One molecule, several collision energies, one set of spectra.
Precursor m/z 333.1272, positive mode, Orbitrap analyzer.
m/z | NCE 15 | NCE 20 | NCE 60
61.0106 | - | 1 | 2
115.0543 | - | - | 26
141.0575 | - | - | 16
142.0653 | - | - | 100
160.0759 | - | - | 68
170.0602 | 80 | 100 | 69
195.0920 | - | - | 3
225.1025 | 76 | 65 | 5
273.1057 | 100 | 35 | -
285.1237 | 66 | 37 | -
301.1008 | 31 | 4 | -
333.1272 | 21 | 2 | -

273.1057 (C15H17N2OS+) dominates at low energy and 142.0653 (C10H8N+) at high energy.
{"adduct": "[M+H]+", "formula": "C17H20N2O3S", "class": "Carboxylic acids and derivatives / Amino acids, peptides, and analogues", "smiles": "COC(=O)C(CCSC)NC(=O)c1cccc(-n2cccc2)c1"}
